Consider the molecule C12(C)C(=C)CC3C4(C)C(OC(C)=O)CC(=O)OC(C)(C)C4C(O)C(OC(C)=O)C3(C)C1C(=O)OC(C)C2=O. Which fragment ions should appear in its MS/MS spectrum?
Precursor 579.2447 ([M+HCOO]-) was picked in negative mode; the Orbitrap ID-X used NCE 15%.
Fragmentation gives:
44.9978=0.60 <CHO2->
59.0135=0.99 <C2H3O2->
433.2209=0.17 <C24H33O7->
473.2165=0.38 <C26H33O8->
475.2315=0.21 <C26H35O8->
491.2271=0.30 <C26H35O9->
533.2385=1.00 <C28H37O10->
579.2438=0.43
